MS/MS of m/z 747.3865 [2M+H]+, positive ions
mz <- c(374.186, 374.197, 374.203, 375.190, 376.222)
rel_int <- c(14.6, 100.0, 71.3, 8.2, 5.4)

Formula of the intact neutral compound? C22H23N5O. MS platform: Bruker timsTOF Pro 2. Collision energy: 20 eV. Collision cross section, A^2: 282.7.
